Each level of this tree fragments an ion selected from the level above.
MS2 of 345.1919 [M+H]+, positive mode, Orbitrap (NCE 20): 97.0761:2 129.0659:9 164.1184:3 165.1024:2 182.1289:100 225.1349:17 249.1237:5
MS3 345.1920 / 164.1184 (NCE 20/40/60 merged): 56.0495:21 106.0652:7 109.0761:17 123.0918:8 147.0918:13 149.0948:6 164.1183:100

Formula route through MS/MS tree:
C18H25N4O3+, minus C9H11NO3 gives C9H14N3+
Formula	C18H24N4O3
Smiles	N(C(=O)NC1CCOC1c1cnn(C)c1C)C(C)c1cccc(O)c1
